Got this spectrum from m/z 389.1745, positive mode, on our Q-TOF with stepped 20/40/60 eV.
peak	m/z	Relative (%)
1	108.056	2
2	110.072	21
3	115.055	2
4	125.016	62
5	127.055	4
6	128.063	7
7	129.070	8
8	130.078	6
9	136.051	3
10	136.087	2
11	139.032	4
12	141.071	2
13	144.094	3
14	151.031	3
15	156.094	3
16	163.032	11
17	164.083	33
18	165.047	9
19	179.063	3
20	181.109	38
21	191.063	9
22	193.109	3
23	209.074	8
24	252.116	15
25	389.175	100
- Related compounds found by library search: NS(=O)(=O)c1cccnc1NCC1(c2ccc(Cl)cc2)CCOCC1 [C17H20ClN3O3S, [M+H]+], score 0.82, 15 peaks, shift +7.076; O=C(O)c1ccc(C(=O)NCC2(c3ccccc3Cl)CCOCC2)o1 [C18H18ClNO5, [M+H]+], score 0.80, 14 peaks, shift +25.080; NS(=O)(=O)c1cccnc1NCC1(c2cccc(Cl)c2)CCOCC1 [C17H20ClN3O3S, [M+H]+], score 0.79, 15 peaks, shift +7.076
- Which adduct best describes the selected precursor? [M+H]+
- Monoisotopic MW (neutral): 388.1666
- What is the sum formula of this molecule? C20H25ClN4O2
- Interpreted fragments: 181.109 C8H13N4O+, 164.083 C8H10N3O+, 125.016 C7H6Cl+
- Total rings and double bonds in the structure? 10
- Structural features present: lactam; secondary amine; benzene ring; pyrazole; aryl chloride
- Annotated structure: Cn1cc(N2CCC(NCC3(c4ccccc4Cl)CCOCC3)C2=O)cn1
